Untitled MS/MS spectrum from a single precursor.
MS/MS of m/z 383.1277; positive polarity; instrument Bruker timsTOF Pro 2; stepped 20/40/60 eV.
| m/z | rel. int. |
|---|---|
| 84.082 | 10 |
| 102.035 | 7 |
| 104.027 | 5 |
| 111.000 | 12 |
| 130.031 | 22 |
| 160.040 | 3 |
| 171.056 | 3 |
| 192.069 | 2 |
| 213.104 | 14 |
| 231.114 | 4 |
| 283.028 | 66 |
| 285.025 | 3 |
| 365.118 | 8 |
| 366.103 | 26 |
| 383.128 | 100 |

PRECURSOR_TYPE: [M+H]+
Give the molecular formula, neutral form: C20H19ClN4O2
Structure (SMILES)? O=C(NCC1CCCN1)c1ccccc1-c1nc(-c2cccc(Cl)c2)no1
